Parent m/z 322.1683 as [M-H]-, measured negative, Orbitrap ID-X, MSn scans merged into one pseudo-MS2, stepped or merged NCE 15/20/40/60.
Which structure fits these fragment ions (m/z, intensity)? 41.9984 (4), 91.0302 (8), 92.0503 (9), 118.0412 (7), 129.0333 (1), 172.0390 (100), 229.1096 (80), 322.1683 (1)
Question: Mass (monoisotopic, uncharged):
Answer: 323.1746
Question: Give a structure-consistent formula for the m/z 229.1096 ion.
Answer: C12H13N4O-
Question: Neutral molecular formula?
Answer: C18H21N5O
Question: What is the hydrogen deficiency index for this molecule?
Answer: 11
Question: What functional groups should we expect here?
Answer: urea; benzene ring; pyridine
Question: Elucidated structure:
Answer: CC(C)CC(NC(=O)Nc1ccccc1)c1nnc2ccccn12
